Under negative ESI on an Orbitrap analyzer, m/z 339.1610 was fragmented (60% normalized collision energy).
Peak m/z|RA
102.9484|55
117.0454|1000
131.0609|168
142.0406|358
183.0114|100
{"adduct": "[M-H]-", "formula": "C22H20N4", "fragments": "142.0406 C8H4N3-; 131.0609 C8H7N2-", "smiles": "c1ccc2c(NCc3ccccc3)nc(NCc3ccccc3)nc2c1", "name": "DBeQ"}
